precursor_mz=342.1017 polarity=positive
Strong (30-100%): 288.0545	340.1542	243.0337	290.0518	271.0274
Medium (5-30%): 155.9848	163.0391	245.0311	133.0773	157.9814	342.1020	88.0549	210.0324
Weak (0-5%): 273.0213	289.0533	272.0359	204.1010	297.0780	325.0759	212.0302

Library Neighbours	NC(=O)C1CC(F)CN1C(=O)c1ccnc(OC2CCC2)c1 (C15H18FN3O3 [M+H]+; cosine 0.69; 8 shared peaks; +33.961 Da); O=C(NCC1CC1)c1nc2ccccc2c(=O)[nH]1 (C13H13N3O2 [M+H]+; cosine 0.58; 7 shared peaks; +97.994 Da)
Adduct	[M+H]+
Candidate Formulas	C15H17ClFN3O3 (+0.5 ppm), C9H18ClFN7O2P (+3.5 ppm), C10H17ClF5N3O2 (+4.3 ppm); 76 CHNOPSFCl formulas within 10 ppm
Formula	C15H17ClFN3O3
Fragments	288.0545 C11H12ClFN3O3+, 243.0337 C10H9ClFN2O2+, 155.9848 C6H3ClNO2+, 133.0773 C5H10FN2O+, 88.0549 C4H7FN+
Smiles	NC(=O)C1CC(F)CN1C(=O)c1cnc(OCC2CC2)c(Cl)c1
Instrument	Bruker timsTOF Pro 2
Collision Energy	20 eV
Ccs	179.1
